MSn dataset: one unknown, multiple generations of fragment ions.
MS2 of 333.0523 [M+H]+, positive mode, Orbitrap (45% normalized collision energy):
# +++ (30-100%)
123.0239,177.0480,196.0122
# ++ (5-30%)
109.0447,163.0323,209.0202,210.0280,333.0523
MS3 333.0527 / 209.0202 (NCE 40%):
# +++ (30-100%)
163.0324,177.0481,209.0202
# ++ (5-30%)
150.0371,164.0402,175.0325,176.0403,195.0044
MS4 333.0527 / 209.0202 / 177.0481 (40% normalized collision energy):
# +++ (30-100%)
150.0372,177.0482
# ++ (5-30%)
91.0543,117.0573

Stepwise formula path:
C16H14FN2OS2+, minus C7H5FO gives C9H9N2S2+, minus S gives C9H9N2S+
- Deduce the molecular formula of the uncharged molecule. C16H13FN2OS2
- Assigned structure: Cc1sc2ncnc(SCC(=O)c3ccccc3F)c2c1C
